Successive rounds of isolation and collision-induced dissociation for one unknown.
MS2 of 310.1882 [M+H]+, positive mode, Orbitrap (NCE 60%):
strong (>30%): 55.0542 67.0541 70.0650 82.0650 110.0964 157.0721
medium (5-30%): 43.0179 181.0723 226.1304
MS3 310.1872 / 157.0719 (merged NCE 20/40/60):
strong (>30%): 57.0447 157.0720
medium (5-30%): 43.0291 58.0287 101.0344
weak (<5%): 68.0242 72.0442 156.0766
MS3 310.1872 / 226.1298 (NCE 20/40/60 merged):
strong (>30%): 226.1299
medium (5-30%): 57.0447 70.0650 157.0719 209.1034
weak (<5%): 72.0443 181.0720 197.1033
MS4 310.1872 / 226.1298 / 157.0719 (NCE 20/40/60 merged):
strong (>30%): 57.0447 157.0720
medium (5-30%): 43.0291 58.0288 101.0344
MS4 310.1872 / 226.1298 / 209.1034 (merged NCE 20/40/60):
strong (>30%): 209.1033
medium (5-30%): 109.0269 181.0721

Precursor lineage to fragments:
C14H24N5O3+, minus C9H15NO gives C5H9N4O2+
C14H24N5O3+, minus C5H8O gives C9H16N5O2+, minus C4H7N gives C5H9N4O2+
C14H24N5O3+, minus C5H8O gives C9H16N5O2+, minus H3N gives C9H13N4O2+
Formula: C14H23N5O3
Smiles: COc1nc(NC2CCN(C3CCOCC3)C2)nc(OC)n1
Name: 4,6-dimethoxy-N-[1-(oxan-4-yl)pyrrolidin-3-yl]-1,3,5-triazin-2-amine
